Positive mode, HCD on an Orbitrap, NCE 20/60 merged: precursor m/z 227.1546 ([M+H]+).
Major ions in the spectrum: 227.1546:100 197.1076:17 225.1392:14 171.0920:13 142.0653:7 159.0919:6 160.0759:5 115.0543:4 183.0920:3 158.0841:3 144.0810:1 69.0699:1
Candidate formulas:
C15H18N2 (+1.4 ppm), C5H16F2N8 (+3.2 ppm), C12H19FN2O (-3.6 ppm)
Give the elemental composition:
C15H18N2
Which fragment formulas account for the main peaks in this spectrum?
197.1076 C13H13N2+, 183.0920 C12H11N2+, 171.0920 C11H11N2+, 159.0919 C10H11N2+, 142.0653 C10H8N+
Ring/double-bond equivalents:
8
Identify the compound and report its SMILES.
Cc1cc(N2CCCCC2)nc2ccccc12
